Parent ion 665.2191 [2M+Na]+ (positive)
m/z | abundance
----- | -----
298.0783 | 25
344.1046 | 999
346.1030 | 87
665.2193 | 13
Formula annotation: C15H19N3O3S
Q: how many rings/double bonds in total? 8
Which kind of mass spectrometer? Bruker timsTOF Pro 2
Collision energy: stepped 20/40/60 eV
CCS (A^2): 251.2
